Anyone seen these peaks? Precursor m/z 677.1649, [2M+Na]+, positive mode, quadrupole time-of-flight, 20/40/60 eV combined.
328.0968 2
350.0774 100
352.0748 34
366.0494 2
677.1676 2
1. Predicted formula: C15H18ClNO5
